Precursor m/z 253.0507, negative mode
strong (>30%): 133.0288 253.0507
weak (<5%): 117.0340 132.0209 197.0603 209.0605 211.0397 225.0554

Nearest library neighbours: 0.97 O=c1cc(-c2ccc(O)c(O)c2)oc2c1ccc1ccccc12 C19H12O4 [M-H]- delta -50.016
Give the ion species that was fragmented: [M-H]-
Calc. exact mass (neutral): 254.0579
Which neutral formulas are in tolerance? C15H10O4 (+0.3 ppm), C13H12F2OS (+1.1 ppm), C8H10N6O2S (-2.4 ppm), C8H7F5N4 (-4.4 ppm), C16H6N4 (-5.0 ppm); 15 CHNOPSFCl formulas within 5 ppm
Formula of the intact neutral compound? C15H10O4
What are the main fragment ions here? 225.0554 C14H9O3-; 117.0340 C8H5O-
Class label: Phenylpropanoids and polyketides / Flavonoids
Any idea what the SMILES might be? O=c1cc(-c2ccc(O)c(O)c2)oc2ccccc12
Any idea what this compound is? 3',4'-Dihydroxyflavone
Which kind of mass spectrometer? Orbitrap ID-X
Which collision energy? NCE 20/45/60 merged
